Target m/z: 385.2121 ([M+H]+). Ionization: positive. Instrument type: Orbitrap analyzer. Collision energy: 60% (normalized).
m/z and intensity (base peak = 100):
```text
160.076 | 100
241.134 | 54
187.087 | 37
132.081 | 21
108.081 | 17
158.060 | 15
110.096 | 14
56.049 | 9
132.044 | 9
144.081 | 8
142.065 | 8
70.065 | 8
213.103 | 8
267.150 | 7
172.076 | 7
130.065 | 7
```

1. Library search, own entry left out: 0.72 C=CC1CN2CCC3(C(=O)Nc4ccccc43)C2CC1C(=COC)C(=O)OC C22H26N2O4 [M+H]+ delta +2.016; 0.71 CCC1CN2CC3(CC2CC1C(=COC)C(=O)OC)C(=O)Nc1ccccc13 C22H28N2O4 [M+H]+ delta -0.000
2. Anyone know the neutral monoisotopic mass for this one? 384.2049
3. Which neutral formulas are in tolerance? C22H28N2O4 (-0.2 ppm), C18H32F3O3P (+1.8 ppm), C15H28N8O2S (-2.0 ppm), C17H37ClN2OS2 (+3.2 ppm), C15H25F5N6 (-3.3 ppm); 33 CHNOPSFCl formulas within 5 ppm
4. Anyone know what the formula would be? C22H28N2O4
5. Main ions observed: 241.134 C15H17N2O+, 187.087 C11H11N2O+, 160.076 C10H10NO+, 132.081 C9H10N+, 108.081 C7H10N+
6. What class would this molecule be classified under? Organoheterocyclic compounds > Indolizidines
7. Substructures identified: ester; lactam; methoxy; tertiary amine; benzene ring; piperidine; pyrrolidine
8. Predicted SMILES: CCC1CN2CCC3(C(=O)Nc4ccccc43)C2CC1C(=COC)C(=O)OC
9. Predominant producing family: Rubiaceae
